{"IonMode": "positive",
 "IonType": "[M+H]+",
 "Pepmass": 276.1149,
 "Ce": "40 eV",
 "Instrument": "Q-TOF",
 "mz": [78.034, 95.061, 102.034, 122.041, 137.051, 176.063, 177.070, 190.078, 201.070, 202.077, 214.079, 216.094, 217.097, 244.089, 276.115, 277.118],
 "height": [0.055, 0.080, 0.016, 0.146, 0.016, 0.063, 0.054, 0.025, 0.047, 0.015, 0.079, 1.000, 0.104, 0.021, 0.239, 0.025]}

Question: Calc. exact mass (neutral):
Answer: 275.1070
Question: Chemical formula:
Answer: C14H14FN3O2
Question: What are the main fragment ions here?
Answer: 216.094 C12H11FN3+; 214.079 C12H9FN3+; 176.063 C9H7FN3+
Question: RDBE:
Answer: 9
Question: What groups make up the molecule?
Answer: ester, methoxy, benzene ring, aryl fluoride
Question: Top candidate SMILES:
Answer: COC(=O)C1CCn2c(nnc2-c2ccccc2F)C1
